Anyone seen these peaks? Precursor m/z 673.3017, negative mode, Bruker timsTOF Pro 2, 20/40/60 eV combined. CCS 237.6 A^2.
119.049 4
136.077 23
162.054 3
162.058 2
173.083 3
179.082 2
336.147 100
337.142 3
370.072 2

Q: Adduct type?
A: [2M-H]-
Q: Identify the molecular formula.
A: C18H19N5O2
Q: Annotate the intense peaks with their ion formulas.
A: 336.147 C18H18N5O2-; 136.077 C8H10NO-; 119.049 C8H7O-
Q: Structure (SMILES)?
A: n1ccccc1Cn1ccc(NC(=O)NC(C)c2cccc(O)c2)n1
